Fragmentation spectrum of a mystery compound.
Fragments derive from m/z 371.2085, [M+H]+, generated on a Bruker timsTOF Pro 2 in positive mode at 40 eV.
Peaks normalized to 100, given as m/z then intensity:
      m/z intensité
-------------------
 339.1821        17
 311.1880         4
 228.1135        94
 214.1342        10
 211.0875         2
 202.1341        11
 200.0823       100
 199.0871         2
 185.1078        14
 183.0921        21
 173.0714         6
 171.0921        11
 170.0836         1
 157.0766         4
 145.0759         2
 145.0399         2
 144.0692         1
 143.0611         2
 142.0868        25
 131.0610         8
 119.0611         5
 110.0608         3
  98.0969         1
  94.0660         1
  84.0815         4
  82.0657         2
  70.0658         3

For [M+H]+ the neutral molecule weighs 371.2085 - 1.0073 = 370.2012.
Formula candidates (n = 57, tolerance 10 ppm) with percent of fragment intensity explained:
C20H26N4O3 +2.0 ppm, 100%
C10H24F2N10O3 +3.1 ppm, 92%
C18H23FN8 -4.7 ppm, 86%
Fragment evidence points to C20H26N4O3; deviation +2.0 ppm, 10 rings plus double bonds.
With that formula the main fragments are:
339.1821 C19H23N4O2+, loss of methanol (CH4O)
228.1135 C13H14N3O+, loss of C7H13NO2
200.0823 C11H10N3O+, loss of C9H17NO2
183.0921 C12H11N2+, loss of C8H16N2O3
142.0868 C7H12NO2+, loss of C13H15N3O
Q: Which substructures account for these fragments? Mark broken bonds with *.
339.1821 *C(=O)N1CCCC(C(=O)N2CCC(c3c[nH]c4ncccc34)CC2)C1
228.1135 *C(=O)N1CCC(c2c[nH]c3ncccc23)CC1
183.0921 *CCC(CC*)c1c[nH]c2ncccc12
142.0868 *C1CCCN(C(=O)OC)C1
Structure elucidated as COC(=O)N1CCCC(C(=O)N2CCC(c3c[nH]c4ncccc34)CC2)C1; its formula is C20H26N4O3.
